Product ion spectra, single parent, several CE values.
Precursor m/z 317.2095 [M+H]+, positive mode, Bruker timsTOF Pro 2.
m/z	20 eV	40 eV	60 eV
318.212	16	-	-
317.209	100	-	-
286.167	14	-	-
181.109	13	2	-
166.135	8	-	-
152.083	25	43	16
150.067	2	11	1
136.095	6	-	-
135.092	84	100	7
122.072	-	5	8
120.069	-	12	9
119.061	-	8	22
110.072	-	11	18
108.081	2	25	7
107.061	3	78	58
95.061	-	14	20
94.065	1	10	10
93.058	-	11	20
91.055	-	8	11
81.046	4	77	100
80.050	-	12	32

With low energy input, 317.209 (C16H25N6O+) is the prominent product ion; with high energy input, 81.046 (C4H5N2+) is.
1. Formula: C16H24N6O
2. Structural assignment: C(C1OCCC1c1ncn[nH]1)N(C)Cc1ccnn1CC1CC1
